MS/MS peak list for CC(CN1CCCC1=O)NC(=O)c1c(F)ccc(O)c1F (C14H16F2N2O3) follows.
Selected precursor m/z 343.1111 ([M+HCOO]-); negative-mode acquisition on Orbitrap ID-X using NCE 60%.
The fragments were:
44.9978 6 / 83.0298 5 [C5H4F-] / 89.0028 36 [C6HO-] / 109.0091 68 [C6H2FO-] / 129.0154 100 [C6H3F2O-] / 178.0305 3 [C9H5FNO2-]
